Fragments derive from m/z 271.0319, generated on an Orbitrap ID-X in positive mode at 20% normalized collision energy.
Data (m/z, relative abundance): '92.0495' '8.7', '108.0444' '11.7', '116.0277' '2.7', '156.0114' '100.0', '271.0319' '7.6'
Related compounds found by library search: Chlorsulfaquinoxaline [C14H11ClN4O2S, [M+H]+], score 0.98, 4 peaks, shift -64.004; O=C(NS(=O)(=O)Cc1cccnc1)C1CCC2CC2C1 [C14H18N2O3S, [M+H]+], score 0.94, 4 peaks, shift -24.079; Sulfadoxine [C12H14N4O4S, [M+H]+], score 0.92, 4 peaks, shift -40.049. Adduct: [M+H]+. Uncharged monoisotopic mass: 270.0245. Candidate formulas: C9H10N4O2S2 (+0.4 ppm), C14H4F2N2O2 (+2.0 ppm), C17H6N2S (-2.0 ppm), C7H11ClN2O7 (-3.2 ppm), C13H9ClF2O2 (-4.8 ppm); 22 CHNOPSFCl formulas within 5 ppm. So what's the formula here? C9H10N4O2S2. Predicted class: Benzenesulfonamides. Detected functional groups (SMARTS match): aniline nitrogen; sulfonamide; benzene ring. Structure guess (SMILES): Cc1nnc(NS(=O)(=O)c2ccc(N)cc2)s1. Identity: sulfamethizole.
